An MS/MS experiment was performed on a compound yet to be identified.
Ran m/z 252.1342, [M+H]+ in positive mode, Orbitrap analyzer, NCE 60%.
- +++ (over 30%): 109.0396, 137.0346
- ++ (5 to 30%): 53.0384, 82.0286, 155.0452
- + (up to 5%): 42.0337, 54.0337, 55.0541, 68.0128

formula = C12H17N3O3
smiles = CC1CCN(C(=O)c2c(C(=O)O)cnn2C)CC1
